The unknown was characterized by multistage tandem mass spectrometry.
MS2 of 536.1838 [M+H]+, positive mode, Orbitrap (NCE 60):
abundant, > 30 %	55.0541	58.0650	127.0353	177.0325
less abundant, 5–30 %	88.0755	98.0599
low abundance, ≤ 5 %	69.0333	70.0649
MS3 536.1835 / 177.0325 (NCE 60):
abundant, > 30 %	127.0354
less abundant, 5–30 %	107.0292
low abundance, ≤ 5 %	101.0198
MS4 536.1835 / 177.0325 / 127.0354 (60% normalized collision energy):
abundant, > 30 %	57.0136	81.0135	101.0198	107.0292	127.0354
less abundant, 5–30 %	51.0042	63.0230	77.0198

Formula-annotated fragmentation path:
C23H30F4N3O5S+, minus C15H25N3O5S gives C8H5F4+, minus CF2 gives C7H5F2+
State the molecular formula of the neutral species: C23H29F4N3O5S. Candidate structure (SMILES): CCC(NC(=O)C(CS(=O)(=O)CC1CC1)NC(c1ccc(F)cc1)C(F)(F)F)C(=O)C(=O)NC1CC1.
